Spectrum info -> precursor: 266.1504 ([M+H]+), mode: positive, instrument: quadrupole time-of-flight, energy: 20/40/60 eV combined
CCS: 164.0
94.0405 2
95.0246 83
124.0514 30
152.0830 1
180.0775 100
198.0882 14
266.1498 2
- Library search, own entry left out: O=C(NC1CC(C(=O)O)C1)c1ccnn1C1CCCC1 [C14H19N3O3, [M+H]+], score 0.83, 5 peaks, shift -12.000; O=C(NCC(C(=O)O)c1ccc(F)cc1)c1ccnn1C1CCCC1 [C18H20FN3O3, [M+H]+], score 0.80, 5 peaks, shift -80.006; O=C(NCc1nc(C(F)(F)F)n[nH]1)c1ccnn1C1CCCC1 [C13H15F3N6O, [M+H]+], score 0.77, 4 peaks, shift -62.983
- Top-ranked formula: C13H19N3O3
- Proposed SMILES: CC(CNC(=O)c1ccnn1C1CCCC1)C(=O)O
- State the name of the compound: 3-[(1-cyclopentyl-1H-pyrazol-5-yl)formamido]-2-methylpropanoic acid
